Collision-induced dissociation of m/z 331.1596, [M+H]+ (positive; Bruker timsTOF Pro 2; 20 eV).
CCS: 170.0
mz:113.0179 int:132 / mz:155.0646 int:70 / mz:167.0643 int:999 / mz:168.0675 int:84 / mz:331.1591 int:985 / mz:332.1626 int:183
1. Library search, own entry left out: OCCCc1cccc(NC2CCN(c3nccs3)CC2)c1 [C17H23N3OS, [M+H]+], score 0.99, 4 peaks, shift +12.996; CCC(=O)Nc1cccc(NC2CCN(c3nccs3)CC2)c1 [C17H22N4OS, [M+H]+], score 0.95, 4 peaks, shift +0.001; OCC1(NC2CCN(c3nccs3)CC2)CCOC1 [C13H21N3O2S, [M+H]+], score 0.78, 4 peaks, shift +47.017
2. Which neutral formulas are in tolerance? C14H20F6N2 (-2.3 ppm), C17H22N4OS (+2.7 ppm), C12H28FN2O3PS (-5.8 ppm), C14H28F2O2S2 (+7.4 ppm); 46 CHNOPSFCl formulas within 10 ppm
3. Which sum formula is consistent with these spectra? C17H22N4OS
4. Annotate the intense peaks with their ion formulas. 167.0643 C8H11N2S+, 155.0646 C7H11N2S+, 113.0179 C4H5N2S+
5. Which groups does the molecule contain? amide, aniline nitrogen, benzene ring, piperidine, thiazole
6. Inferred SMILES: CNC(=O)Cc1ccc(NC2CCN(c3nccs3)CC2)cc1
